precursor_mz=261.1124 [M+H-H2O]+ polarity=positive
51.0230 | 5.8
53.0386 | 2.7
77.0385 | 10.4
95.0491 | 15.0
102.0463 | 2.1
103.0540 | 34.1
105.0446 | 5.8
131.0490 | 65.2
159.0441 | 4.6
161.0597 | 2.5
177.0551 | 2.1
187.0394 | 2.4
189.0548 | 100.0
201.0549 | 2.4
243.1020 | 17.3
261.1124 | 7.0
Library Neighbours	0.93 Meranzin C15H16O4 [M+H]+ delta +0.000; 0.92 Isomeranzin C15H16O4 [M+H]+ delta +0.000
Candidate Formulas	C15H18O5 (+1.0 ppm), C13H20F2O2S (+1.7 ppm), C9H19N4O4P (+4.7 ppm); 12 CHNOPSFCl formulas within 5 ppm
Formula	C15H18O5
Class	Coumarins and derivatives
Np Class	Shikimates and Phenylpropanoids; Coumarins
Smiles	COc1ccc2ccc(=O)oc2c1CC(O)C(C)(C)O
Name	Meranzin
Reported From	Murraya paniculata, Phebalium tuberculosum and 6 more
Instrument	Orbitrap ID-X, MSn scans merged into one pseudo-MS2
Collision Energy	NCE 15/20/30/40/60 merged
